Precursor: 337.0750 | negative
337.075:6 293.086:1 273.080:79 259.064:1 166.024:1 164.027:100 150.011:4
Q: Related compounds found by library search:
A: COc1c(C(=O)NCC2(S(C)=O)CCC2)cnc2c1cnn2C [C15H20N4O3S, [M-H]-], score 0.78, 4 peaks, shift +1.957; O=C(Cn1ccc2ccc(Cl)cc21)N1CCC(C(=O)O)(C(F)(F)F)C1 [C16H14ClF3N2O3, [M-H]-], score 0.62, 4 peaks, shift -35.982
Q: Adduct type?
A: [M-H]-
Q: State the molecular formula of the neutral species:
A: C16H16ClFN2O3
Q: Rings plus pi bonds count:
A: 9
Q: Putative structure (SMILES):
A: Cn1c(C(=O)N2CCC(CF)(C(=O)O)C2)c(Cl)c2ccccc21
Q: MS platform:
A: Bruker timsTOF Pro 2
Q: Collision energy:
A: 20/40/60 eV combined
Q: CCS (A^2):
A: 175.9
